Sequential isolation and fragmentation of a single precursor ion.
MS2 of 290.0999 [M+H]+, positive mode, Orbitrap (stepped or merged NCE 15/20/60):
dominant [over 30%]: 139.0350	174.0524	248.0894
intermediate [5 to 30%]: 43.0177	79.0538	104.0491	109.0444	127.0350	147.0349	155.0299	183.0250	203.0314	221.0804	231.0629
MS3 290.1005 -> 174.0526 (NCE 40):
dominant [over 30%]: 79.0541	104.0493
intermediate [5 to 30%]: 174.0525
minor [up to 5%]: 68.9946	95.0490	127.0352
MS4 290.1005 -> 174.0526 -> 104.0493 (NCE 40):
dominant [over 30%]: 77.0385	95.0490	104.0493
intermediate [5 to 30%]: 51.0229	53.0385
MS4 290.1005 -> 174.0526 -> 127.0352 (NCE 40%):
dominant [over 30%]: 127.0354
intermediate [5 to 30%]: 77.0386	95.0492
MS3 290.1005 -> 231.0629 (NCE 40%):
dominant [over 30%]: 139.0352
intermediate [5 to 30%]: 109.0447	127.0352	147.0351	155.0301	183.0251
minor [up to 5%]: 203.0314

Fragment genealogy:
C13H15F3NO3+ -(C5H8O3)-> C8H7F3N+ -(CH2FN)-> C7H5F2+
C13H15F3NO3+ -(C2H5NO)-> C11H10F3O2+
Which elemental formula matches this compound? C13H14F3NO3. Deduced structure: CC(=O)NC(C(=O)OCC)(c1ccccc1)C(F)(F)F.
